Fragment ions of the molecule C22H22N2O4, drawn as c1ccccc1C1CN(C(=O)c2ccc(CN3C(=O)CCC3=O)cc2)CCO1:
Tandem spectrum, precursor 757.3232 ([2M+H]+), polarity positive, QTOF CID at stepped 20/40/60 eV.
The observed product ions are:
193.101	4
216.065	36	C12H10NO3+
260.091	7	C14H14NO4+
379.166	100	C22H23N2O4+
CCS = 268.2
